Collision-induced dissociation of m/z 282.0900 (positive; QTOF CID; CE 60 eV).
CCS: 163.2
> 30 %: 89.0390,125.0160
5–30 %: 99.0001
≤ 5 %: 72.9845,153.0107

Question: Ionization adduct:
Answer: [M+H]+
Question: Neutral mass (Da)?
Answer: 281.0819
Question: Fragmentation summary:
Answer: 153.0107 C8H6ClO+; 125.0160 C7H6Cl+; 89.0390 C7H5+
Question: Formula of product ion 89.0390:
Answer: C7H5+
Question: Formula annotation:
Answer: C14H16ClNO3
Question: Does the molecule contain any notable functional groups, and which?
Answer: carboxylic acid; amide; benzene ring; aryl chloride
Question: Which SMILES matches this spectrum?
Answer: OC(=O)C(CC1CC1)NC(=O)c1cccc(Cl)c1C
